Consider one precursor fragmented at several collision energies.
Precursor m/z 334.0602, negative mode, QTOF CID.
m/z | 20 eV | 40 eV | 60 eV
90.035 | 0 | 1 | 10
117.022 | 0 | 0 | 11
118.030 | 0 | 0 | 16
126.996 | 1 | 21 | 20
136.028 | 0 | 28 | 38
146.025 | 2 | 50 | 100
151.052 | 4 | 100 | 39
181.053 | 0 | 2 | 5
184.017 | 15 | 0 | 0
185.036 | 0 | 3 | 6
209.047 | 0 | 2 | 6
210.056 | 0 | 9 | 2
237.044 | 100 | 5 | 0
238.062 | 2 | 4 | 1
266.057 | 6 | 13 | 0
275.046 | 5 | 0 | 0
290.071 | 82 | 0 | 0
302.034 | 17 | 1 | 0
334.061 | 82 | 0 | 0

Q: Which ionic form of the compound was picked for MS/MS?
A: [M-H]-
Q: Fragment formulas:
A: 302.034 C14H9ClN3O3-, 290.071 C14H13ClN3O2-, 266.057 C14H8N3O3-, 184.017 C8H7ClNO2-, 151.052 C7H7N2O2-, 146.025 C8H4NO2-, 126.996 C6H4ClO-, 118.030 C7H4NO-
Q: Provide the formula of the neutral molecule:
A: C15H14ClN3O4
Q: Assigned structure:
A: COC(=O)c1n[nH]c2c1CN(C(=O)c1cc(O)ccc1Cl)CC2
